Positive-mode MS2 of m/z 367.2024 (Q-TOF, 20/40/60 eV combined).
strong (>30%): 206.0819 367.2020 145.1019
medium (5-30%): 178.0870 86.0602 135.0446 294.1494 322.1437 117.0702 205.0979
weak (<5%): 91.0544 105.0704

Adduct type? [M+H]+. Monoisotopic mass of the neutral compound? 366.1943. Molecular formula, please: C22H26N2O3. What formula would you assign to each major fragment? 206.0819 C11H12NO3+; 178.0870 C10H12NO2+; 145.1019 C11H13+. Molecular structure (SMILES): CN(C)C(=O)COc1ccccc1C(=O)NCC1CCCc2ccccc21.
